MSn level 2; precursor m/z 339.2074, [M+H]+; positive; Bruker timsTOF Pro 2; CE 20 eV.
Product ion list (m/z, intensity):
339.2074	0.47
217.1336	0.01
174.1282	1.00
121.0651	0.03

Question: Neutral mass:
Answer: 338.1994
Question: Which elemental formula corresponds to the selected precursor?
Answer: C21H27N2O2+
Question: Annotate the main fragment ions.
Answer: 174.1282 C12H16N+; 121.0651 C8H9O+
Question: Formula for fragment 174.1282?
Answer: C12H16N+
Question: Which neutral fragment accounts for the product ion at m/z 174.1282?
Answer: C9H11NO2
Question: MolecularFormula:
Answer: C21H26N2O2
Question: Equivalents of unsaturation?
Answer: 10
Question: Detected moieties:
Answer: amide; methoxy; tertiary amine; benzene ring
Question: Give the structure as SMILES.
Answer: COc1ccccc1CNC(=O)C(C)N1CCc2cc(C)ccc2C1
